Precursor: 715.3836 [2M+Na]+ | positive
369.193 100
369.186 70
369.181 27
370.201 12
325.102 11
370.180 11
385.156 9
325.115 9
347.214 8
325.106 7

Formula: C16H25F3N4O
Instrument: Bruker timsTOF Pro 2
Collision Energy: 20 eV
Ccs: 257.9
